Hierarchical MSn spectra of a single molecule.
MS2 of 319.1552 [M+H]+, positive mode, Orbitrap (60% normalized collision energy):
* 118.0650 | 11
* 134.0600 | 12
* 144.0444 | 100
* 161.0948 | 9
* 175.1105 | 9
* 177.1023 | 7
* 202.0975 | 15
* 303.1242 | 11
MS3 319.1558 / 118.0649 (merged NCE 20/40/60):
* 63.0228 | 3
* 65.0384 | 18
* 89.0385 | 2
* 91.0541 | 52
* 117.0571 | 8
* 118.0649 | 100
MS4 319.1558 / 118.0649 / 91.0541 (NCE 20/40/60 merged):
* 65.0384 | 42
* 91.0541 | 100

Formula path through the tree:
C19H19N4O+, minus C11H11N3O gives C8H8N+, minus CHN gives C7H7+
1. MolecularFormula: C19H18N4O
2. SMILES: CC(C)c1nc2ccc(NC(=O)c3cccc4[nH]ccc34)cc2[nH]1
3. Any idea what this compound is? EiM08-38465
